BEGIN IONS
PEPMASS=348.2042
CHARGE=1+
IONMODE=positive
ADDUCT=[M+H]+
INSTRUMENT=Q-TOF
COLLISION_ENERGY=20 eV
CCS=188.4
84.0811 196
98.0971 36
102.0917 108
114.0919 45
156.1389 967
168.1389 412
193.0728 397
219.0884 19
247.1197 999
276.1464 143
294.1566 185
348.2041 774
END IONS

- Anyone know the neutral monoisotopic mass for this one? 347.1957
- Formula: C17H25N5O3
- Diagnostic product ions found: 84.0811 = tetrahydropyridinium (piperidine type)
- Number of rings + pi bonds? 8
- SMILES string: Cn1c(=O)c2nc(CN3CCCC(OCC4CC4)C3)[nH]c2n(C)c1=O
